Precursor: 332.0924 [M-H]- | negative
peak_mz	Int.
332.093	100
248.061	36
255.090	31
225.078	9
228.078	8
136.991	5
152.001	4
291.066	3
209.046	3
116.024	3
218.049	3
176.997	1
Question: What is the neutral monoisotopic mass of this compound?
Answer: 333.0993
Question: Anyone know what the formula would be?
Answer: C15H16ClN5O2
Question: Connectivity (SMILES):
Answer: Cc1noc(C(Nc2ncc(C#N)cc2Cl)C2CCOCC2)n1
Question: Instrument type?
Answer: Bruker timsTOF Pro 2
Question: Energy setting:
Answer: 20/40/60 eV combined
Question: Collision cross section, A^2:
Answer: 180.2
